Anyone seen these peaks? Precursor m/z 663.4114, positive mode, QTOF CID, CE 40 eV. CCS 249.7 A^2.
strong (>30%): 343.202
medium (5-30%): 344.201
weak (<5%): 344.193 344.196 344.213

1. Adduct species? [2M+Na]+
2. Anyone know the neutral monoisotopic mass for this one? 320.2100
3. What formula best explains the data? C18H28N2O3
